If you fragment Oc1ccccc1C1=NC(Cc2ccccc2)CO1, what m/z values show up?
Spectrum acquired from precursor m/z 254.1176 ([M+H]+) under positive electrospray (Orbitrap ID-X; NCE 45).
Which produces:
> 30 %: 117.069 [C9H9+]	121.028 [C7H5O2+] | 5–30 %: 91.054 [C7H7+]	115.054 [C9H7+]	134.096 [C9H12N+]	138.054 [C7H8NO2+]	254.117 [C16H16NO2+] | ≤ 5 %: 95.049 [C6H7O+]
